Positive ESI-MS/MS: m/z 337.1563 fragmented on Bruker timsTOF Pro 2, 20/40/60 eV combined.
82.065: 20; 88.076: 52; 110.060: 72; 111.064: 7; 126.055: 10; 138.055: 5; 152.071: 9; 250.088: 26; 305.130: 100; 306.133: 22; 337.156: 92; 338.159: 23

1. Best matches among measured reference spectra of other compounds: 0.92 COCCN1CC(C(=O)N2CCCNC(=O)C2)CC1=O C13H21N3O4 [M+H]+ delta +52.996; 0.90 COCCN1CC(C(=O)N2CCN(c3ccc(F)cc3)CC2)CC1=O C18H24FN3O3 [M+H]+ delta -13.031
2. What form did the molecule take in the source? [M+H]+
3. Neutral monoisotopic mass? 336.1485
4. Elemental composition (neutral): C17H21FN2O4
5. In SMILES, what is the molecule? COCCN1CC(C(=O)N2CCOc3c(F)cccc3C2)CC1=O
6. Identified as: 4-(9-fluoro-2,3,4,5-tetrahydro-1,4-benzoxazepine-4-carbonyl)-1-(2-methoxyethyl)pyrrolidin-2-one
